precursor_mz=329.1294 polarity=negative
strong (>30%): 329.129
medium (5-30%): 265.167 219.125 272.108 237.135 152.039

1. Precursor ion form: [M-H]-
2. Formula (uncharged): C13H22N4O4S
3. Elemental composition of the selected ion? C13H21N4O4S-
4. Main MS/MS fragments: 272.108 C11H18N3O3S-, 152.039 C4H10NO3S-
5. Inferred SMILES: CCOCCNS(=O)(=O)c1cccc(N(C)CC(=O)NC)n1
6. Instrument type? Orbitrap ID-X
7. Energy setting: NCE 20
